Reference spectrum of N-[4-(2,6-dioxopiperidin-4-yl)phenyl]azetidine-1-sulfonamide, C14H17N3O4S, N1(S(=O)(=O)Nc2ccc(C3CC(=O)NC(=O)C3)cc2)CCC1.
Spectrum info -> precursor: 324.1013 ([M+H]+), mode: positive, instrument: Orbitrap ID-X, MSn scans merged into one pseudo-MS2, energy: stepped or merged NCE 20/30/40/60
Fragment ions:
strong (>30%): 118.065 [C8H8N+] 146.060 [C9H8NO+] 148.099 [C9H12N2+] 203.081 [C11H11N2O2+] 204.089 [C11H12N2O2+]
medium (5-30%): 84.080 [C5H10N+] 105.069 [C8H9+] 132.081 [C9H10N+]
